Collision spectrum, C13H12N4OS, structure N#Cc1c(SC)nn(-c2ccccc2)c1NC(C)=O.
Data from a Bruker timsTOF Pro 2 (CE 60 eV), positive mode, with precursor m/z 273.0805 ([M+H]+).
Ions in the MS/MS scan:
	77.039 : 100 (C6H5+)
	91.041 : 6
	92.050 : 17
	93.057 : 10
	102.034 : 20
	103.042 : 11
	104.050 : 24
	114.033 : 5
	115.042 : 13
	118.053 : 6
	119.061 : 48
	129.045 : 26
	130.041 : 11
	131.061 : 31
	142.053 : 19
	156.055 : 25
	157.064 : 16
	161.017 : 5
	167.050 : 8
	183.067 : 9 (C10H7N4+)
